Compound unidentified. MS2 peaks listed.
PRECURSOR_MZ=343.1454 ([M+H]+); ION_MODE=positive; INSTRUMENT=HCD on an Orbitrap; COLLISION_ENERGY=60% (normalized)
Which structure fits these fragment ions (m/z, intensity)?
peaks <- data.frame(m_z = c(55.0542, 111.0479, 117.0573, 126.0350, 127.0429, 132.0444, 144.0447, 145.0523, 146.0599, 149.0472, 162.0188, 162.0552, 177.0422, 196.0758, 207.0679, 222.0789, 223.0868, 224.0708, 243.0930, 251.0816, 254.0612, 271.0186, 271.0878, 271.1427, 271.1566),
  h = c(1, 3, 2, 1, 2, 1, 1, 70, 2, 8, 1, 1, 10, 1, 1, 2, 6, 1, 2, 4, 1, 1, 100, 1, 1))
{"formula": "C19H19FN2O3", "smiles": "CC(C)(O)COc1ccc2c(Oc3ccc(N)cc3F)ccnc2c1"}
